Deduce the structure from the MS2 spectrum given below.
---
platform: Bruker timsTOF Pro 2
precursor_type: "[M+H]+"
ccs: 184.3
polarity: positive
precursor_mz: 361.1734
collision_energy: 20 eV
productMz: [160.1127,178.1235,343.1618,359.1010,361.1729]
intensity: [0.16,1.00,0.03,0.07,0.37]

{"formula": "C20H22F2N2O2", "smiles": "CC1CN(C(=O)NCCc2c(F)cccc2F)CC(c2ccccc2)O1"}
